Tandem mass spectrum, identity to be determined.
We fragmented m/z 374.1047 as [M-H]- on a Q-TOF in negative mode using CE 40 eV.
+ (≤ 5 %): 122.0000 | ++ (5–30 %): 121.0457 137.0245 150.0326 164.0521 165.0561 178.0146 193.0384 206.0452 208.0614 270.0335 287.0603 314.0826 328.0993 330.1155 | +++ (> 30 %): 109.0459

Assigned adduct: [M-H]-. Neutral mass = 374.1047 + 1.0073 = 375.1120 Da.
Formula: C19H18FNO6, +0.4 ppm, RDBE 11 (one of 112 candidates at 10 ppm).
Fragment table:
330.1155 C18H17FNO4-, loss of carbon dioxide (CO2)
287.0603 C15H10FNO4-, loss of C4H7O2
208.0614 C10H10NO4-, loss of C9H7FO2
165.0561 C9H9O3-, loss of C10H8FNO3
150.0326 C8H6O3-, loss of C11H11FNO3
137.0245 C7H5O3-, loss of C12H12FNO3
109.0459 C7H6F-, loss of C12H11NO6
Structural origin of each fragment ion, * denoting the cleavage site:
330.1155 *C(Cc1ccc(F)cc1)NC(=O)c1cc(OC)c2c(c1)OCCO2
208.0614 *NC(=O)c1cc(OC)c2c(c1)OCCO2
165.0561 *c1cc(OC)c2c(c1)OCCO2
150.0326 *Oc1cc(*)cc2c1OCCO2
Pretty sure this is COc1cc(C(=O)NC(Cc2ccc(F)cc2)C(=O)O)cc2c1OCCO2 - formula checks out as C19H18FNO6.
